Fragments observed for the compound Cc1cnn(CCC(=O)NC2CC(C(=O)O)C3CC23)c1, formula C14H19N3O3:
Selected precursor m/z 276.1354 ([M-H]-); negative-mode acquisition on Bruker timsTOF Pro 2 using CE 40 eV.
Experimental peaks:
81.047, 828 C4H5N2-
94.067, 25 C6H8N-
140.072, 999 C7H10NO2-
150.093, 84 C9H12NO-
194.083, 163 C10H12NO3-
Ion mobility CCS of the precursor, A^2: 165.0
